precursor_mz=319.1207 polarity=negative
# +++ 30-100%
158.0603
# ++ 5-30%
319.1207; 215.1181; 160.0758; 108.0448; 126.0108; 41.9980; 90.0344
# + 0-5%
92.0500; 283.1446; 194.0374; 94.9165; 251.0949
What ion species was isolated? [M-H]-
Formulas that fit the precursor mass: C11H16N10S (-0.1 ppm), C12H22Cl2N6 (-1.0 ppm), C14H25Cl2F3 (-1.8 ppm), C14H21FO7 (+2.6 ppm), C17H21ClN2O2 (-3.7 ppm); 27 CHNOPSFCl formulas within 5 ppm
Based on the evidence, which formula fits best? C17H21ClN2O2
Any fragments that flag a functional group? 41.9980 = cyanate
Functional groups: amide, benzene ring, aryl chloride
Inferred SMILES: C1CCC(NC(=O)c2cc(NC(=O)C3CC3)ccc2Cl)CC1
Instrument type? Orbitrap ID-X
Collision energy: NCE 60
